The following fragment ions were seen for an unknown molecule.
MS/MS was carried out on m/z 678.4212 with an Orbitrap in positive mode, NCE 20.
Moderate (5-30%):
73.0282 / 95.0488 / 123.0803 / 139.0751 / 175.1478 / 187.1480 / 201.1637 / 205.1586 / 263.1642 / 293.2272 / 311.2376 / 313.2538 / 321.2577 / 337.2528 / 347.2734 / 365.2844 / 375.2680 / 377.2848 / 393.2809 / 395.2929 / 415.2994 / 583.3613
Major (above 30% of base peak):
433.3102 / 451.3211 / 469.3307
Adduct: [M+NH4]+
Formula: C37H56O10
Smiles: CC(=O)OC1CC23CC24CCC(OC2OCC(O)C(O)C2O)C(C)(C)C4CCC3C2(C)CC3OC4(CC(C)C3C12C)OCC1(C)OC14
